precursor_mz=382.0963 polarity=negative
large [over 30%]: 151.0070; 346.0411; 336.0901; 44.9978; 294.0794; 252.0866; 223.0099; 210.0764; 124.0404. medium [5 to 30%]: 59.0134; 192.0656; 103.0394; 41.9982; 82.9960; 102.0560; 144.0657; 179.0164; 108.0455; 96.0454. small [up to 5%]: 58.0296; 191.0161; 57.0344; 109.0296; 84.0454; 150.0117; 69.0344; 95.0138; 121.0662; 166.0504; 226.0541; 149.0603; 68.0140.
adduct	[M+HCOO]-
neutral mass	337.0984
candidate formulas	C16H19NO5S (-0.9 ppm), C17H12FN5O2 (+1.8 ppm), C7H19ClF2N7O2P (-4.0 ppm), C8H18ClF2N5O5 (+4.9 ppm); 37 CHNOPSFCl formulas within 5 ppm
formula	C16H19NO5S
neutral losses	CH2O2 (formic acid from the adduct) to 336.0901
smiles	s1cccc1C(O)(CNC(=O)C(C)(C)OC(C)=O)c1ccco1
name	1-((2-(furan-2-yl)-2-hydroxy-2-(thiophen-2-yl)ethyl)amino)-2-methyl-1-oxopropan-2-yl acetate
instrument	Orbitrap ID-X
collision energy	merged NCE 15/20/60
